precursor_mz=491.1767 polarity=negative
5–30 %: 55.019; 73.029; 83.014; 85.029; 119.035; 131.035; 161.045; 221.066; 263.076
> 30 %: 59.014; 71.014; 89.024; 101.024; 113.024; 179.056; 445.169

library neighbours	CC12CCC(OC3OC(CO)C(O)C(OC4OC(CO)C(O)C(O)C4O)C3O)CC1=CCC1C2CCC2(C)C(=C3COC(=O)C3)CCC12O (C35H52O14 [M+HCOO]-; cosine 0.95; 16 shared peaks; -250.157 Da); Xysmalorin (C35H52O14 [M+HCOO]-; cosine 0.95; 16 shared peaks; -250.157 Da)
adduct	[M+HCOO]-
formula	C20H30O11
fragments	445.169 C20H29O11-; 71.014 C3H3O2-; 59.014 C2H3O2-
smiles	OCC1OC(OC2C(OCCc3ccccc3)OC(CO)C(O)C2O)C(O)C(O)C1O
name	Phenethyl sophoroside
instrument	Orbitrap ID-X, MSn scans merged into one pseudo-MS2
collision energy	NCE 15/20/40/60 merged
